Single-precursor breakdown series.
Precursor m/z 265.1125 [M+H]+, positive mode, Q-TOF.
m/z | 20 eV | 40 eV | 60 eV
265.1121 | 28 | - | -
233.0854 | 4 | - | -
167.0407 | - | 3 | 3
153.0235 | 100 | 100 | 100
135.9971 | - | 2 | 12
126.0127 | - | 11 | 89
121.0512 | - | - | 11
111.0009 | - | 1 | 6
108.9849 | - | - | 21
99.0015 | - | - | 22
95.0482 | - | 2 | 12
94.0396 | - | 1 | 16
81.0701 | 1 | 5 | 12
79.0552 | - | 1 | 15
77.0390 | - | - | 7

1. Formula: C12H16N4OS
2. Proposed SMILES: COC1CCCC(Sc2nc3ncncc3[nH]2)C1
